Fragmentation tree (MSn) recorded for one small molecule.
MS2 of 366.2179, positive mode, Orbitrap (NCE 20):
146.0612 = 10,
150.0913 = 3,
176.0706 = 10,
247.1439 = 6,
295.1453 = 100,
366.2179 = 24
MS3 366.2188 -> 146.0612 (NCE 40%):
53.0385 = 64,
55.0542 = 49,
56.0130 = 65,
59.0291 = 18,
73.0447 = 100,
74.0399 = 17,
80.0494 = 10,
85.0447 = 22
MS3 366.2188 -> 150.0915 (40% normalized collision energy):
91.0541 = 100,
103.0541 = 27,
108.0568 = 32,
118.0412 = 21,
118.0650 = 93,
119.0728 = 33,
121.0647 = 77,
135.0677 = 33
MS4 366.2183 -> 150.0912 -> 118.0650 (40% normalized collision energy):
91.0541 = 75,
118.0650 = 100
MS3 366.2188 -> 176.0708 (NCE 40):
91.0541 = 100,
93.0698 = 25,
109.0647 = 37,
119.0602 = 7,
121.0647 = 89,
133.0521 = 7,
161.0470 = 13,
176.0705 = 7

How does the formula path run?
C19H29FN3O3+ -(C13H20N2O)-> C6H9FNO2+
C19H29FN3O3+ -(C10H17FN2O2)-> C9H12NO+ -(CH4O)-> C8H8N+
C19H29FN3O3+ -(C9H19FN2O)-> C10H10NO2+
State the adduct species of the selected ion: [M+H]+. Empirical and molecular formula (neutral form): C19H28FN3O3. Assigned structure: c1cccc(C(CNC(=O)N2CCC(F)(CO)C2)N2CCCC2)c1OC.
